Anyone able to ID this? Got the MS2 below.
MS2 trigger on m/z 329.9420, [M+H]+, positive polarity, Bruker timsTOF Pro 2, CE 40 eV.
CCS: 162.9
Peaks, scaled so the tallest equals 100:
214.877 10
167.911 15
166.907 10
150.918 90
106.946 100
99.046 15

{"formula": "C9H9Cl2NO4S2", "name": "3-(2,5-dichlorothiophene-3-sulfonamido)cyclobutane-1-carboxylic acid", "smiles": "O=C(O)C1CC(NS(=O)(=O)c2cc(Cl)sc2Cl)C1"}
